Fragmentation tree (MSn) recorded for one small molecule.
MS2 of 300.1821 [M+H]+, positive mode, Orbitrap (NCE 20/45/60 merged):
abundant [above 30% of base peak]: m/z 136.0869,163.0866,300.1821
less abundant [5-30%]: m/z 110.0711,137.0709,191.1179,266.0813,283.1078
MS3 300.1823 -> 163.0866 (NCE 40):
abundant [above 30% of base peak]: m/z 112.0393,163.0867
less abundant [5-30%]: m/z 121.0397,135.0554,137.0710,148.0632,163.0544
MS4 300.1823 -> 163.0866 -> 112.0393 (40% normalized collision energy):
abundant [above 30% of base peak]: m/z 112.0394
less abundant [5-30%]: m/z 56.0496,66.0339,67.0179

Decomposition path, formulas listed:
C16H22N5O+ -(C7H11N3)-> C9H11N2O+
Determine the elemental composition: C16H21N5O. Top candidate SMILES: CCOc1cccnc1N1CCN(c2cc(C)ncn2)CC1.
